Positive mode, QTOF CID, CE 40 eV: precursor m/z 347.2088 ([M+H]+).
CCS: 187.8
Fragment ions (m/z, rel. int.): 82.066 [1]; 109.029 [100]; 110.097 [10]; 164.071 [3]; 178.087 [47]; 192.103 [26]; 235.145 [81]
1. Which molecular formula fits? C18H26N4O3
2. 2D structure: N(C(=O)c1ccoc1C)C1CCN(C(C)c2nc(C(C)C)no2)CC1
3. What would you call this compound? 2-methyl-N-(1-{1-[3-(propan-2-yl)-1,2,4-oxadiazol-5-yl]ethyl}piperidin-4-yl)furan-3-carboxamide
